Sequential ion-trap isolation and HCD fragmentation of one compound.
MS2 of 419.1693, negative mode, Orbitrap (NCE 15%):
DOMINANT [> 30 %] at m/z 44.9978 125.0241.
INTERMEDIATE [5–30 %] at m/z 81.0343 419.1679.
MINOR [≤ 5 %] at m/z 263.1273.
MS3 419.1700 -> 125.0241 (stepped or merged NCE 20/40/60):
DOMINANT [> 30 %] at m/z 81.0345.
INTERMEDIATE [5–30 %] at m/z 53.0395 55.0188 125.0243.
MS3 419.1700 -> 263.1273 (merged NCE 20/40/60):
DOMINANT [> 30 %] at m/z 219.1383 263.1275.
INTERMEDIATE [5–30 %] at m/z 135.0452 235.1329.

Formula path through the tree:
C22H27O8- -(C16H22O5)-> C6H5O3-
C22H27O8- -(C7H8O4)-> C15H19O4-
Ion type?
[M+HCOO]-
MolecularFormula:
C21H26O6
NP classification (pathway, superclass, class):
Terpenoids > Sesquiterpenoids > Drimane sesquiterpenoids
Compound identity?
Ustusolate e
Connectivity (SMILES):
CC1(C)CCCC2(C)C1C(OC(=O)C=CC=CC=O)C=C1COC(=O)C12O
